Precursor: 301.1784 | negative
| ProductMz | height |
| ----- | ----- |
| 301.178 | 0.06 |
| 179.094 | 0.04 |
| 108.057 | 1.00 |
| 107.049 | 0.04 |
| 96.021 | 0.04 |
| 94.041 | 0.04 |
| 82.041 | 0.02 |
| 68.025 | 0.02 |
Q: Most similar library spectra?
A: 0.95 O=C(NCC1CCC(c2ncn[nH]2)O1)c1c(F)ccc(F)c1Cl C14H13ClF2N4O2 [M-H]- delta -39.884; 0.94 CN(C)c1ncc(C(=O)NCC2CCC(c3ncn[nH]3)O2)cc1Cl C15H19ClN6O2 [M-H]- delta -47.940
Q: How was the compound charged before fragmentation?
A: [M-H]-
Q: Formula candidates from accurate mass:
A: C17H25F3O (-0.2 ppm), C15H22N6O (+0.6 ppm), C13H27N4O2P (-4.9 ppm), C9H24F2N6O3 (-7.0 ppm); 16 CHNOPSFCl formulas within 10 ppm
Q: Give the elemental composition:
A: C15H22N6O
Q: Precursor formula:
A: C15H21N6O-
Q: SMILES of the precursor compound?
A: CN(C)c1ccncc1CNCC1CCC(c2ncn[nH]2)O1
Q: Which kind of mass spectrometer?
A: Bruker timsTOF Pro 2
Q: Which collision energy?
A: 40 eV
Q: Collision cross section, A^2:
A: 170.8
